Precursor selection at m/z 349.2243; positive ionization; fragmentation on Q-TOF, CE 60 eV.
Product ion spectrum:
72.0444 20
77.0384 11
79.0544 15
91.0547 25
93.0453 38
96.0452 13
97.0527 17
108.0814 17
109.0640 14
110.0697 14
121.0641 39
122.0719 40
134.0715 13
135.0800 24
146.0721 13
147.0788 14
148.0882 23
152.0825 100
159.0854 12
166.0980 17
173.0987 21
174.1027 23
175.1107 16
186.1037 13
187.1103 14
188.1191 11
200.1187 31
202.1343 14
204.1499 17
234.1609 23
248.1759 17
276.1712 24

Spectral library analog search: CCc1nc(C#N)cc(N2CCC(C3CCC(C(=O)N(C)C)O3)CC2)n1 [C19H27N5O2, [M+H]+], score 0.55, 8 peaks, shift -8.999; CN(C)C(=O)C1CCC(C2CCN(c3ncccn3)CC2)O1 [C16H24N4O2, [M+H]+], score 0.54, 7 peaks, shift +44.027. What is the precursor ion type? [M+H]+. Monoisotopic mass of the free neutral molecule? 348.2161. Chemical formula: C18H28N4O3. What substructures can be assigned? amide; methoxy; piperidine; pyrimidine. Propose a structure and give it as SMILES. COCc1cc(N2CCC(C3CCC(C(=O)N(C)C)O3)CC2)ncn1.
